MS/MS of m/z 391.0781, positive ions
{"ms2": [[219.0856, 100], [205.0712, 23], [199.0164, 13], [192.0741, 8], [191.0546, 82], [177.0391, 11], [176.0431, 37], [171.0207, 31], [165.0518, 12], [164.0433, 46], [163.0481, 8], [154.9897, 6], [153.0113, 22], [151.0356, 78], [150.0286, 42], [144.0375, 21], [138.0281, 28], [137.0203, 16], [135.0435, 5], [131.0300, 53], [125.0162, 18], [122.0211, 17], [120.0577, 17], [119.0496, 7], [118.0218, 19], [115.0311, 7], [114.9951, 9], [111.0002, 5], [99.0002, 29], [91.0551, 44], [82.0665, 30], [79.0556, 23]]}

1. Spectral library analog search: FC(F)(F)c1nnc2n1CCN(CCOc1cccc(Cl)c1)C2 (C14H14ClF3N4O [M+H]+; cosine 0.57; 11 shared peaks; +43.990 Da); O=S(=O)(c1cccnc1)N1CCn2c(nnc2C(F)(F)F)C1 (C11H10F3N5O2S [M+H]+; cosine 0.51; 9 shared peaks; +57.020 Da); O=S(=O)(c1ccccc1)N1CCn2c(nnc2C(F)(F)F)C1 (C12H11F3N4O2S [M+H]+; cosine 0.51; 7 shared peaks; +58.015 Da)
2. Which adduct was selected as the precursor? [M+H]+
3. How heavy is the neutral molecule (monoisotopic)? 390.0707
4. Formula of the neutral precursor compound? C15H14ClF3N4O3
5. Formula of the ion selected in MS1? C15H15ClF3N4O3+
6. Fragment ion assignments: 219.0856 C8H10F3N4+, 191.0546 C6H6F3N4+, 176.0431 C6H5F3N3+, 171.0207 C8H8ClO2+, 164.0433 C5H5F3N3+
7. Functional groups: carboxylic acid; tertiary amine; benzene ring; trifluoromethyl; aryl chloride
8. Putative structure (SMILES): O=C(O)c1ccc(OCCN2CCn3c(nnc3C(F)(F)F)C2)c(Cl)c1
9. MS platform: Bruker timsTOF Pro 2
10. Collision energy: 60 eV
11. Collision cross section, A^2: 180.6
